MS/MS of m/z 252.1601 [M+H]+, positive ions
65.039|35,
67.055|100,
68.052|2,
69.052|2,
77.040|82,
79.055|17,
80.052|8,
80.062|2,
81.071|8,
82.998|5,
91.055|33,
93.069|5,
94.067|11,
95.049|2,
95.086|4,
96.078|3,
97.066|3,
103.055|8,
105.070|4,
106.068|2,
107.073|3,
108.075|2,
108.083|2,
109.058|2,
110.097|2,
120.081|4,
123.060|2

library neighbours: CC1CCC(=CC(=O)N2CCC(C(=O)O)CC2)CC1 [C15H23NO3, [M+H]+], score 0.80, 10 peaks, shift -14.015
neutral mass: 251.1521
candidate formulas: C14H21NO3 (+2.7 ppm), C8H22N5O2P (+6.8 ppm), C7H18FN7O2 (+8.8 ppm); 8 CHNOPSFCl formulas within 10 ppm
formula: C14H21NO3
precursor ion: C14H22NO3+
fragments: 103.055 C8H7+; 94.067 C6H8N+; 91.055 C7H7+; 81.071 C6H9+; 79.055 C6H7+; 77.040 C6H5+; 67.055 C5H7+; 65.039 C5H5+
groups: amide; alcohol
smiles: O=C(NC1CC(O)C12CCOCC2)C1CC=CC1
name: N-[(1R,3R)-3-hydroxy-7-oxaspiro[3.5]nonan-1-yl]cyclopent-3-ene-1-carboxamide
instrument: Bruker timsTOF Pro 2
collision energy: 60 eV
ccs: 155.6
